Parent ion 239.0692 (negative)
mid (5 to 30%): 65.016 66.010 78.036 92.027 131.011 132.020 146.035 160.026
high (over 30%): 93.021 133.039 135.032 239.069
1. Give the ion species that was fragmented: [M-H]-
2. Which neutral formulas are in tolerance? C11H8N6O (+2.2 ppm), C8H9FN6O2 (-2.6 ppm), C9H13N4O2P (-4.7 ppm), C13H14F2S (-8.1 ppm); 22 CHNOPSFCl formulas within 10 ppm
3. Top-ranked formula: C11H8N6O
4. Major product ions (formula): 160.026 C6H2N5O-; 78.036 C5H4N-
5. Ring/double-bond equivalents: 11
6. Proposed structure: O=C(Nc1ccnc2ncnn12)c1cccnc1
7. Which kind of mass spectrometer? Bruker timsTOF Pro 2
8. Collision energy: 40 eV
9. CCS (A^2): 149.6
